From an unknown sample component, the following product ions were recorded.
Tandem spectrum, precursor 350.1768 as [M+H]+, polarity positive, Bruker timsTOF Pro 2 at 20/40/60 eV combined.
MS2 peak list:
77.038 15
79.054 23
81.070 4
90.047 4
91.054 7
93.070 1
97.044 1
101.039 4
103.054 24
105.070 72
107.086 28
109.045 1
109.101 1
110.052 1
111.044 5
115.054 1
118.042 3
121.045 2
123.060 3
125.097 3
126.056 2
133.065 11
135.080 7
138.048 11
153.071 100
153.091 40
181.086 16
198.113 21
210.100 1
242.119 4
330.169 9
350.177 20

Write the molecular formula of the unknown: C19H24FNO4. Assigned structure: COc1ccccc1C(CF)NC(=O)C12CCC(C(=O)O)(CC1)CC2.
